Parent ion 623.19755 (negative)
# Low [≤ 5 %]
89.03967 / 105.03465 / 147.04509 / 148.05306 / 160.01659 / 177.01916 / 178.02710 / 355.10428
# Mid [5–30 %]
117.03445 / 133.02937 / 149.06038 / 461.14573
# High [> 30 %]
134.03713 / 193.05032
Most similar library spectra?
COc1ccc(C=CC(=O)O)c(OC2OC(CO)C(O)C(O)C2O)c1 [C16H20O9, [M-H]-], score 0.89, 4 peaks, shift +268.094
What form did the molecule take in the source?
[M-H]-
Which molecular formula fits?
C29H36O15
Assign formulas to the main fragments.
461.14573 C23H25O10-; 193.05032 C10H9O4-; 134.03713 C8H6O2-
Q: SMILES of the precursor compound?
c1(COC(=O)C=Cc2ccc(OC3OC(CO)C(O)C(O)C3O)c(OC)c2)ccc(OC2OC(CO)C(O)C(O)C2O)cc1
What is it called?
Bletilloside A
Which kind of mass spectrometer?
Orbitrap ID-X, MSn scans merged into one pseudo-MS2
Which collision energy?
NCE 15/20/40/60 merged
